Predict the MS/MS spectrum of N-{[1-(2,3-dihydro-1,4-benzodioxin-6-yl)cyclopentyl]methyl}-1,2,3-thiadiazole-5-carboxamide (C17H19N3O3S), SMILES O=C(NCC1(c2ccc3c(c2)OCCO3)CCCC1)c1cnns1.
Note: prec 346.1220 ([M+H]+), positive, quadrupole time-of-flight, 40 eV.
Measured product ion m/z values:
(79.0551,62)
(81.0708,114)
(87.0022,314)
(137.0608,48)
(149.0605,999)
(163.0398,98)
(175.0757,28)
(260.1293,96)
Ion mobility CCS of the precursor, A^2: 180.1
